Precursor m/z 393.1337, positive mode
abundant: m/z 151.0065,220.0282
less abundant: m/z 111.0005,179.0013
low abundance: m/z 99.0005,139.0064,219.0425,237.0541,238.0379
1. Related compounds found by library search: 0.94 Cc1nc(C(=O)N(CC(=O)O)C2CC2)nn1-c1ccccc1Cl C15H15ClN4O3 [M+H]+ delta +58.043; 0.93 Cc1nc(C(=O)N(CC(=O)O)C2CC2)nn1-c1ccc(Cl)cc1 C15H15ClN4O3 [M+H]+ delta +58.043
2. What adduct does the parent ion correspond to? [M+H]+
3. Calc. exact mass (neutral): 392.1251
4. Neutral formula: C18H21ClN4O4
5. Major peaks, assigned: 220.0282 C10H7ClN3O+, 111.0005 C6H4Cl+
6. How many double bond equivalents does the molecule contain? 10
7. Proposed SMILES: Cc1nc(C(=O)N(CCC(=O)O)C2CCOCC2)nn1-c1ccccc1Cl
8. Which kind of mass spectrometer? Bruker timsTOF Pro 2
9. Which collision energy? 60 eV
10. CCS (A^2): 191.3
